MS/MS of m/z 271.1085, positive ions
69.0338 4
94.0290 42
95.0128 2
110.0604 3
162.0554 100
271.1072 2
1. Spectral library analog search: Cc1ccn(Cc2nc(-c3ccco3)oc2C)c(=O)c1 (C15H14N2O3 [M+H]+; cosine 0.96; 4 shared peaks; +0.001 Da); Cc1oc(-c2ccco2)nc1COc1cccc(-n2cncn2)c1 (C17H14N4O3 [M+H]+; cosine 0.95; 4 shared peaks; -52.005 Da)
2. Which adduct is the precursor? [M+H]+
3. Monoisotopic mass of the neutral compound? 270.1004
4. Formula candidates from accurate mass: C15H14N2O3 (+2.9 ppm), C13H16F2N2S (+3.7 ppm), C15H14F4 (-7.2 ppm), C11H20ClFO4 (-8.1 ppm); 28 CHNOPSFCl formulas within 10 ppm
5. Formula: C15H14N2O3
6. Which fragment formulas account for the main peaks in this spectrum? 162.0554 C9H8NO2+; 94.0290 C5H4NO+; 69.0338 C4H5O+
7. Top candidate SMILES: Cc1oc(-c2ccco2)nc1Cn1cccc(C)c1=O
8. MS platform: Bruker timsTOF Pro 2
9. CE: stepped 20/40/60 eV
10. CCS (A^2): 158.7
